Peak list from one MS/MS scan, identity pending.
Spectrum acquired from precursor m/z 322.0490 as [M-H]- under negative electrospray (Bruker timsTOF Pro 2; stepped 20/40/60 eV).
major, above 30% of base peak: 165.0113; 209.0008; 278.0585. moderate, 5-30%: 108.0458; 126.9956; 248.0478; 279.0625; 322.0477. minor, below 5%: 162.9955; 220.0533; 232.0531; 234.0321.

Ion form [M-H]-; neutral M computed as 322.0490 + 1.0073 = 323.0563.
Taking C15H14ClNO5 from the 84 candidates at 10 ppm (+0.7 ppm error, RDBE 9).
Fragment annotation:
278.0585 C14H13ClNO3-, loss of carbon dioxide (CO2)
248.0478 C13H11ClNO2-, loss of C2H2O3
165.0113 C9H6ClO-, loss of C6H7NO4
126.9956 C6H4ClO-, loss of C9H9NO4
108.0458 C6H6NO-, loss of C9H7ClO4
Suggested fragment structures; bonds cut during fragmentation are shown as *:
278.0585 *C1COCCN1C(=O)C1=Cc2cc(Cl)ccc2OC1
165.0113 *C1=Cc2cc(Cl)ccc2OC1
126.9956 *Oc1ccc(Cl)cc1*
Assigned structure O=C(O)C1COCCN1C(=O)C1=Cc2cc(Cl)ccc2OC1; molecular formula C15H14ClNO5.
